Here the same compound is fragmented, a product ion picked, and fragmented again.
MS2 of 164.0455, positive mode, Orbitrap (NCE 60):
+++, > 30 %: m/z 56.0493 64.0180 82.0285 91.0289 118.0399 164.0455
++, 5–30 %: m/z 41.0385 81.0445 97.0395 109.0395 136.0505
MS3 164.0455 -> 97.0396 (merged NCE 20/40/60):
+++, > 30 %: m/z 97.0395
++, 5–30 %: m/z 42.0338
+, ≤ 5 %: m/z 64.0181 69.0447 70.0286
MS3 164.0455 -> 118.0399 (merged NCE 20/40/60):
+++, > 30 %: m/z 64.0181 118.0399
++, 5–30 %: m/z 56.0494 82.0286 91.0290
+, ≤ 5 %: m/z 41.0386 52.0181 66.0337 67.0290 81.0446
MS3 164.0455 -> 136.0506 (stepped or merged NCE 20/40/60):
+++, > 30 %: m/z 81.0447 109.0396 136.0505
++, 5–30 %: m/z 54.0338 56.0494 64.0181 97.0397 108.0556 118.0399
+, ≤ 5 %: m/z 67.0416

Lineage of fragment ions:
C7H6N3O2+ -(CH2O2)-> C6H4N3+
C7H6N3O2+ -(CO)-> C6H6N3O+
Ionization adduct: [M+H]+. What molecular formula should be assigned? C7H5N3O2. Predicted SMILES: C(=O)(O)c1cn2cccnc2n1.
